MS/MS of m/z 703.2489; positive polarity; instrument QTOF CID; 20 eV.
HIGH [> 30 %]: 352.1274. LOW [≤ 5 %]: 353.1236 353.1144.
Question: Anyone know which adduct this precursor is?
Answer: [2M+H]+
Question: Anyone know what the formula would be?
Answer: C17H16F3N3O2
